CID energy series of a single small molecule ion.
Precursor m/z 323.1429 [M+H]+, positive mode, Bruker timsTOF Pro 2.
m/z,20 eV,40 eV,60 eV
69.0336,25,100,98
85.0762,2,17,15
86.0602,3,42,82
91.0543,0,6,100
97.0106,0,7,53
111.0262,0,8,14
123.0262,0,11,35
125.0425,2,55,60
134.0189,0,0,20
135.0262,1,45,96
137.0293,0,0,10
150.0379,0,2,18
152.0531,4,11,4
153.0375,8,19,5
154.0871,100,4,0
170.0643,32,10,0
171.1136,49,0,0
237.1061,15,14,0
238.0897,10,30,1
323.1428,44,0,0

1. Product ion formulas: 238.0897 C12H16NO2S+, 237.1061 C12H17N2OS+, 171.1136 C8H15N2O2+, 170.0643 C8H12NOS+, 154.0871 C8H12NO2+, 153.0375 C8H9OS+, 152.0531 C8H10NS+, 150.0379 C8H8NS+
2. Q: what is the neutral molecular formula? C16H22N2O3S
3. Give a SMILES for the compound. O=C(CCCNC(=O)C1CC1)NCC1OCCc2sccc21
4. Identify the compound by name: 4-(cyclopropylformamido)-N-({4H,6H,7H-thieno[3,2-c]pyran-4-yl}methyl)butanamide
